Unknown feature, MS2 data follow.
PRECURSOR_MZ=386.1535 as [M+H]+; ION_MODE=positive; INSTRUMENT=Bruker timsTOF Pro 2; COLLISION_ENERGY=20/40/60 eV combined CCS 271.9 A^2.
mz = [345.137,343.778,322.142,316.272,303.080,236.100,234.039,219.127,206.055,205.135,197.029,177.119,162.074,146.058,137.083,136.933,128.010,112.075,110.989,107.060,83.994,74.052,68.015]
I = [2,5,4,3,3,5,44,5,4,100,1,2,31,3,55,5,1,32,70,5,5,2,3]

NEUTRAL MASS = 385.1460
PRECURSOR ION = C20H24N3O3S+
FRAGMENTS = 137.083 C8H11NO+; 112.075 C6H10NO+; 110.989 C5H3OS+; 107.060 C6H7N2+; 68.015 C3H2NO+
FORMULA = C20H23N3O3S
RDBE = 11
GROUPS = amide, benzene ring, piperidine, thiophene
SMILES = CC(NC(=O)c1cccs1)C(=O)N1CCC(C(=O)Nc2ccccc2)CC1
